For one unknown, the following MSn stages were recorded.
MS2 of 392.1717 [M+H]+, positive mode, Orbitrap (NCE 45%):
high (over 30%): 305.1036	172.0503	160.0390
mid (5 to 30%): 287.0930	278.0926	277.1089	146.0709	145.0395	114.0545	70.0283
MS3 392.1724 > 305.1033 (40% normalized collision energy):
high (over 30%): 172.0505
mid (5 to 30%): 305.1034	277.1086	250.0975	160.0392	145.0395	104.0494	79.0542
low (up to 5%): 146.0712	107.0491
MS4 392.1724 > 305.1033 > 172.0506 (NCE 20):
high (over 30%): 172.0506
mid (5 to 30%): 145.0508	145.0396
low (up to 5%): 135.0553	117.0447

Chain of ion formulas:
C21H22N5O3+ -(C4H9NO)-> C17H13N4O2+ -(C8H7NO)-> C9H6N3O+
1. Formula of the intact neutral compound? C21H21N5O3
2. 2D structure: Cc1c(NC(=O)c2ccc(-n3cnnc3)cc2)cccc1C(=O)N1CCOCC1
